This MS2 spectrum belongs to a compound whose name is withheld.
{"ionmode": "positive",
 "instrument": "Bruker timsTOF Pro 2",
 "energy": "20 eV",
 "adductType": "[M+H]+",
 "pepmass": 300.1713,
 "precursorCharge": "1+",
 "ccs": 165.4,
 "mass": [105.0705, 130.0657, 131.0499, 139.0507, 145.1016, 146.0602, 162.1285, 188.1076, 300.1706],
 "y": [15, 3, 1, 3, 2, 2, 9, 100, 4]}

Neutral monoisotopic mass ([M+H]+): 300.1713 - 1.0073 = 299.1640 Da
For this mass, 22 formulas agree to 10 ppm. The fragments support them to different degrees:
C8H23FN7O2P +1.8 ppm, 86%
C17H21N3O2 +2.2 ppm, 100%
C12H22ClN7 +5.0 ppm, 94%
C9H26ClN7S -6.2 ppm, 75%
C10H18FN9O +7.3 ppm, 97%
Record: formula C17H21N3O2; mass accuracy +2.2 ppm; RDBE 9; chosen by fragment support.
How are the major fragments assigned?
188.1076 C12H14NO+, loss of C5H8N2O
162.1285 C11H16N+, loss of C6H6N2O2
139.0507 C6H7N2O2+, loss of C11H15N
105.0705 C8H9+, loss of C9H13N3O2
Assign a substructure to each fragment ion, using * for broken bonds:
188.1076 *C(=O)N(CC=C)CCc1ccccc1
162.1285 *N(CC=C)CCc1ccccc1
139.0507 *C(=O)NCc1cc(C)on1
105.0705 *CCc1ccccc1
Correct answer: C=CCN(CCc1ccccc1)C(=O)NCc1cc(C)on1 with formula C17H21N3O2
